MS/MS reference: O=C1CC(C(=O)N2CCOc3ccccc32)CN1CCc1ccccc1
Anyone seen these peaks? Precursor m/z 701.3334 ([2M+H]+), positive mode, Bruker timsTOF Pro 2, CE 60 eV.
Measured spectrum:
abundant (>30%):
105.0703 [C8H9+] / 134.0968 [C9H12N+]
less abundant (5-30%):
136.0760 [C8H10NO+] / 188.1073 [C12H14NO+] / 216.1022 [C13H14NO2+] / 218.0817 [C12H12NO3+] / 351.1707 [C21H23N2O3+]
Collision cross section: 258.9
